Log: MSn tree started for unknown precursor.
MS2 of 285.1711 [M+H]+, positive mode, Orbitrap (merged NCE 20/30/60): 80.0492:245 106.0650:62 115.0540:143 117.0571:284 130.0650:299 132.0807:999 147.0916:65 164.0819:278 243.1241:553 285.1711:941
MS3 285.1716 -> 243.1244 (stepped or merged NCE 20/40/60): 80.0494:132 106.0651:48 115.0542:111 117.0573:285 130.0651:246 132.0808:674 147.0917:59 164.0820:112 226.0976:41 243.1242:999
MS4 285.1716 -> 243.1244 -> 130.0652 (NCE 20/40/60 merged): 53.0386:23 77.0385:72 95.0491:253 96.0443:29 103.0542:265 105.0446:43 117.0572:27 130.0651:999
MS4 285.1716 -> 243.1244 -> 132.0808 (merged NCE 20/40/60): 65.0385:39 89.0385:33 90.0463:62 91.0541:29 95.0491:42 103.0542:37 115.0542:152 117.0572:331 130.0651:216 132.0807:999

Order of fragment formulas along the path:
C16H21N4O+ -(C3H6)-> C13H15N4O+ -(C4H7N3O)-> C9H8N+
C16H21N4O+ -(C3H6)-> C13H15N4O+ -(C4H5N3O)-> C9H10N+
formula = C16H20N4O
smiles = c1cnc(OC(C)C)c(N2CCCC2c2cccnc2)n1
